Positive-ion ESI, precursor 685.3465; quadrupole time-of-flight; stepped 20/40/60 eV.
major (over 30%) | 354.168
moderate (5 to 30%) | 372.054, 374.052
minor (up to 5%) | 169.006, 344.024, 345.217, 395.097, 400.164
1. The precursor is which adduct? [2M+Na]+
2. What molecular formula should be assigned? C19H25NO4
3. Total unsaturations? 8
4. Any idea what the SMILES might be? O=C(N1CCC(O)CC1)C1(c2ccc3c(c2)OCO3)CCCCC1
